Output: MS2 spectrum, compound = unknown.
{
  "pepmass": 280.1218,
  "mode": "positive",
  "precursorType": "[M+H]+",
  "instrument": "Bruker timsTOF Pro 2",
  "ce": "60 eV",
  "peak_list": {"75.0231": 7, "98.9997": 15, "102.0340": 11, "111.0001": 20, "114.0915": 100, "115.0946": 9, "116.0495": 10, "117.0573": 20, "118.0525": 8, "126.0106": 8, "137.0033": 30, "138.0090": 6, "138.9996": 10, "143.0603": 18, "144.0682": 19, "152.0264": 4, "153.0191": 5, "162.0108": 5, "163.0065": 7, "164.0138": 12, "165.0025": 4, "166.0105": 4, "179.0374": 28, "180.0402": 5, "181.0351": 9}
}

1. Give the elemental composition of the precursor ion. C14H19ClN3O+
2. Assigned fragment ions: 179.0374 C9H8ClN2+, 163.0065 C8H4ClN2+, 162.0108 C9H5ClN+, 144.0682 C9H8N2+, 143.0603 C9H7N2+, 116.0495 C8H6N+, 114.0915 C6H12NO+
3. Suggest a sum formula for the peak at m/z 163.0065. C8H4ClN2+
4. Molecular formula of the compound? C14H18ClN3O
5. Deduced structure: CC1COCCN1Cc1nc2cc(Cl)ccc2n1C
